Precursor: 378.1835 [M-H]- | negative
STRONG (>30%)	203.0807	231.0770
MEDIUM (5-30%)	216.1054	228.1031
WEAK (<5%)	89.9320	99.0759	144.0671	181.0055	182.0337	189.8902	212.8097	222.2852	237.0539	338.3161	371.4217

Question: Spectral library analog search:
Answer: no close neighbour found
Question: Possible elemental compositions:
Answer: C19H32ClF2NS (-1.1 ppm), C22H25N3O3 (+3.1 ppm), C17H31F2N3S2 (-5.2 ppm), C18H29F3NO2P (+5.2 ppm); 55 CHNOPSFCl formulas within 10 ppm
Question: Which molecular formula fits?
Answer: C22H25N3O3
Question: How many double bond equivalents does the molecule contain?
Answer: 12
Question: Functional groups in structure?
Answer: amide; lactam; benzene ring; pyridine
Question: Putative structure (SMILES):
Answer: Cc1cc(C)c(N2CC(C(=O)Nc3cnc4c(c3)COCC4)CC2=O)c(C)c1
Question: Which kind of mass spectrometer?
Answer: Bruker timsTOF Pro 2
Question: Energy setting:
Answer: 40 eV
Question: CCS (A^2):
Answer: 214.1
